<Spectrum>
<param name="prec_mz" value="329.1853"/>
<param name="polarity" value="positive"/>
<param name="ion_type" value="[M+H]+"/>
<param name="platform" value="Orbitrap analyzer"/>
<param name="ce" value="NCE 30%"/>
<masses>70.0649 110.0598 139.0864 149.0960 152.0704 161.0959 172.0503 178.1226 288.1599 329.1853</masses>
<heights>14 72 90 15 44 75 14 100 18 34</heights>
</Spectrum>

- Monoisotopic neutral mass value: 328.1787
- Note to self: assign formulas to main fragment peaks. 178.1226 C11H16NO+; 161.0959 C11H13O+; 139.0864 C7H11N2O+
- Formula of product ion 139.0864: C7H11N2O+
- Molecular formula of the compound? C19H24N2O3
- Tentative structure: COc1ccc(C2CCN(C(=O)CCc3c(C)noc3C)C2)cc1
